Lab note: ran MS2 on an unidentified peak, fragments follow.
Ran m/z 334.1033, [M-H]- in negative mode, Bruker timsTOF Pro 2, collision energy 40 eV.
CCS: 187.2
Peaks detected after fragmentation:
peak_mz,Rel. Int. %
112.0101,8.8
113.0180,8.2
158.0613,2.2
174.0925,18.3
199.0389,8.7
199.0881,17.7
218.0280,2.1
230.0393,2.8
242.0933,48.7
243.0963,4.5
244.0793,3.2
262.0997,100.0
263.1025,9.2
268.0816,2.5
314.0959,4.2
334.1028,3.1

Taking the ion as [M-H]-, the neutral mass is 334.1033 + 1.0073 = 335.1106 Da.
Elemental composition C16H18FN3O2S (+0.6 ppm, RDBE 9), picked from 67 formulas within 10 ppm.
Fragments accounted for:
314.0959 C16H16N3O2S-, loss of hydrogen fluoride (FH)
199.0881 C12H11N2O-, loss of C4H6FNOS
174.0925 C11H12NO-, loss of C5H5FN2OS
113.0180 C4H5N2S-, loss of C12H12FNO2
112.0101 C4H4N2S-, loss of C12H13FNO2
Possible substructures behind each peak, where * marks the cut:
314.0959 *c1cc(C(=O)Nc2nc(C)cs2)ccc1NC(=O)CC(C)C
174.0925 *c1ccc(NC(=O)CC(C)C)c(*)c1
113.0180 *Nc1nc(C)cs1
112.0101 *Nc1nc(C)cs1
With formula C16H18FN3O2S, the structure that explains the spectrum is Cc1csc(NC(=O)c2ccc(NC(=O)CC(C)C)c(F)c2)n1.
